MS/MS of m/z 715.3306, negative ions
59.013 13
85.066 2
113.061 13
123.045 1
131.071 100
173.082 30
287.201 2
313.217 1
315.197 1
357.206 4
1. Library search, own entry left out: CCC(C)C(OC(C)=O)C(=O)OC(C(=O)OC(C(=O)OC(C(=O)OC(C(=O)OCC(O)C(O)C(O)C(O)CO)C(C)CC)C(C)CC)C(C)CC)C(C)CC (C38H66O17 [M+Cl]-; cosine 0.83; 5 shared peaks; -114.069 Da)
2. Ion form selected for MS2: [M+Cl]-
3. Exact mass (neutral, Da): 680.3619
4. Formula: C32H56O15
5. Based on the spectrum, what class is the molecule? Depsipeptides
6. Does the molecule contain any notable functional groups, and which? ester, alcohol
7. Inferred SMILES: CCC(C)C(OC(C)=O)C(=O)OC(C(=O)OC(C(=O)OC(C(=O)OCC(O)C(O)C(O)C(O)CO)C(C)CC)C(C)CC)C(C)CC
8. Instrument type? Orbitrap ID-X
9. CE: NCE 60%
